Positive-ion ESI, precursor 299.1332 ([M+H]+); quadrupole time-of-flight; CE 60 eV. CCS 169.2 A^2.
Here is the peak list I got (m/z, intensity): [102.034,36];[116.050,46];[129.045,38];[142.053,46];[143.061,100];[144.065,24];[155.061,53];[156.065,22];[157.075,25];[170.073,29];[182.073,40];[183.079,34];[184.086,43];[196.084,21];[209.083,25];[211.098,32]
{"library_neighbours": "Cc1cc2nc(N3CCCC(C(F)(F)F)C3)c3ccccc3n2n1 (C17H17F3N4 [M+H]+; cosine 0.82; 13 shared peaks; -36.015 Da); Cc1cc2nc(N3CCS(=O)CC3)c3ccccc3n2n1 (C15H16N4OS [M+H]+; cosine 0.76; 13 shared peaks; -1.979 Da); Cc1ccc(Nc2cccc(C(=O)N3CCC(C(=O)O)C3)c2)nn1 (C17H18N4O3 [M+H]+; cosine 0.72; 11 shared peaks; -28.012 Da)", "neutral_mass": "298.1252", "candidate_formulas": "C11H21F2N2O3P (+0.5 ppm), C16H18N4S (+2.4 ppm), C8H22N6O2S2 (+4.6 ppm); 31 CHNOPSFCl formulas within 10 ppm", "formula": "C16H18N4S", "fragments": "211.098 C12H11N4+; 184.086 C11H10N3+; 183.079 C11H9N3+; 182.073 C11H8N3+; 170.073 C10H8N3+", "rdbe": "10", "smiles": "Cc1cc2nc(N3CCCSCC3)c3ccccc3n2n1"}
